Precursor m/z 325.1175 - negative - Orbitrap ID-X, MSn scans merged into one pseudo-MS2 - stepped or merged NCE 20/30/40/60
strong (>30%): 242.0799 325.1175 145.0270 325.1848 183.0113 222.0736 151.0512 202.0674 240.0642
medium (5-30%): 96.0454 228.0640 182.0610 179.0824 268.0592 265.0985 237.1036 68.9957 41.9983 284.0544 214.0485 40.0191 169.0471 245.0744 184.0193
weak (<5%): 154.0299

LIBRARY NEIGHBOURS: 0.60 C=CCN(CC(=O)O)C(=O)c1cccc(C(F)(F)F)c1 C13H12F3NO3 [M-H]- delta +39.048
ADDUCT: [M-H]-
FORMULA: C16H17F3N2O2
SMILES: O=C(NC1CC1)C1CCCN1C(=O)c1cccc(C(F)(F)F)c1
